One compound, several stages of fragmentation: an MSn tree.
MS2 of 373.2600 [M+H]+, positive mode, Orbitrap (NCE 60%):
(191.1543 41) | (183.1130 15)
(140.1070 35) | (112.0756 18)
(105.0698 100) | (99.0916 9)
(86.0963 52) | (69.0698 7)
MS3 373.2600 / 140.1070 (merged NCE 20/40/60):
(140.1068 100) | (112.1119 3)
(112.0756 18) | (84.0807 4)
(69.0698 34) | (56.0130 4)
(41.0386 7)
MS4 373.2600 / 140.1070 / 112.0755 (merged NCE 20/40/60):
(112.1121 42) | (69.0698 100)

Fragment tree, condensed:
C21H33N4O2+, minus C13H19N3O gives C8H14NO+, minus C2H4 gives C6H10NO+
Based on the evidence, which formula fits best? C21H32N4O2. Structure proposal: O=C(CCNC(=O)N1CCN(CCc2ccccc2)CC1)N1CCCCC1.
